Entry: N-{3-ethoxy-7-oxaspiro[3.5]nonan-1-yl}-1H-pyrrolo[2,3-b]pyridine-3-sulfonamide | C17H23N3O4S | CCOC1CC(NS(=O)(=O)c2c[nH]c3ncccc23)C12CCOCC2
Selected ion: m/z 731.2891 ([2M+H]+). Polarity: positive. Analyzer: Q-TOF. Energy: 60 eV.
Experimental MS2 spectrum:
79.0545 46 C6H7+
81.0696 37 C6H9+
93.0691 127 C7H9+
95.0858 93 C7H11+
97.0648 47 C6H9O+
119.0610 45 C7H7N2+
123.0798 254 C8H11O+
133.0402 132
140.1068 308 C8H14NO+
181.0072 999 C7H5N2O2S+
186.1486 343 C10H20NO2+
